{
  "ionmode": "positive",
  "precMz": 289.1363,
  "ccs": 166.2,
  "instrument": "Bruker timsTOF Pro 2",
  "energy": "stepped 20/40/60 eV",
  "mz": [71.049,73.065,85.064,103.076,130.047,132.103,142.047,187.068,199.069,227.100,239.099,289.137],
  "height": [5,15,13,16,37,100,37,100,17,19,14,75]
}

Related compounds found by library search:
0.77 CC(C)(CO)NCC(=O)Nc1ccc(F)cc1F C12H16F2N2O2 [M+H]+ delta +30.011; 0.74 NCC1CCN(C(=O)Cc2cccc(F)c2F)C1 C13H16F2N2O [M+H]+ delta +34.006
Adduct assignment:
[M+H]+
Identify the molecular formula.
C13H18F2N2O3
Peak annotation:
227.100 C11H13F2N2O+, 187.068 C8H9F2N2O+, 142.047 C7H6F2N+, 132.103 C6H14NO2+, 130.047 C6H6F2N+
2D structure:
COCC(C)(CO)NCC(=O)Nc1ccc(F)cc1F
